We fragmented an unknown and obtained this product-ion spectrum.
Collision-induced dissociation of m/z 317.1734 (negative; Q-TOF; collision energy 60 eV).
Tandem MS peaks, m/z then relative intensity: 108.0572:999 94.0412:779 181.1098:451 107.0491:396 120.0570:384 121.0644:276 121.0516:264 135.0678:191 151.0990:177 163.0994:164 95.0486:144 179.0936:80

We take [M-H]-, so the intact neutral weighs 317.1734 + 1.0073 = 318.1807 Da.
Formula: C15H22N6O2, +0.8 ppm, RDBE 8 (one of 24 candidates at 10 ppm).
Working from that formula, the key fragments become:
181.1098 C8H13N4O-, loss of C7H8N2O
179.0936 C8H11N4O-, loss of C7H10N2O
163.0994 C8H11N4-, loss of C7H10N2O2
151.0990 C7H11N4-, loss of C8H10N2O2
135.0678 C6H7N4-, loss of C9H14N2O2
120.0570 C6H6N3-, loss of C9H15N3O2
108.0572 C5H6N3-, loss of C10H15N3O2
95.0486 C6H7O-, loss of C9H14N6O
94.0412 C4H4N3-, loss of C11H17N3O2
Fragmentation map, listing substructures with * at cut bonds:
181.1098 *N(C)CC1OCCC1c1ncn[nH]1
179.0936 *N(C)CC1OCCC1c1ncn[nH]1
108.0572 *CCC(*)c1ncn[nH]1
94.0412 *CC(*)c1ncn[nH]1
The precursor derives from 2-(3,5-dimethyl-1H-pyrazol-1-yl)-N-methyl-N-{[(2S,3S)-3-(1H-1,2,4-triazol-5-yl)oxolan-2-yl]methyl}acetamide (C15H22N6O2), SMILES Cc1cc(C)n(CC(=O)N(C)CC2OCCC2c2ncn[nH]2)n1.
